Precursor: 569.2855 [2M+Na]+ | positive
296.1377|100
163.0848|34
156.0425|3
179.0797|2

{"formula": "C15H19N3O2", "groups": "amide, benzene ring", "smiles": "CCC(CC)C(=O)Nc1nonc1-c1ccc(C)cc1", "instrument": "Bruker timsTOF Pro 2", "collision_energy": "40 eV", "ccs": "249.9"}
